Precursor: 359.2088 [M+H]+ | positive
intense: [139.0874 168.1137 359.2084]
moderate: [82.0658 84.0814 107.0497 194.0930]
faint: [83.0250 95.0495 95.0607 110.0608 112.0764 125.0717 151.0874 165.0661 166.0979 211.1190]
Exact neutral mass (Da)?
358.2005
Candidate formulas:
C19H26N4O3 (+2.9 ppm), C14H32F2N4S2 (-5.9 ppm), C12H31N4O6P (+9.5 ppm); 44 CHNOPSFCl formulas within 10 ppm
What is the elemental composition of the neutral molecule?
C19H26N4O3
Q: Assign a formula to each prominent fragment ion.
194.0930 C9H12N3O2+, 168.1137 C8H14N3O+, 139.0874 C7H11N2O+
SMILES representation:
Cc1noc(C2CCCN(C(=O)NC(C)CCc3ccc(O)cc3)C2)n1
Instrument:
Bruker timsTOF Pro 2
Collision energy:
stepped 20/40/60 eV
CCS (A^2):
179.7
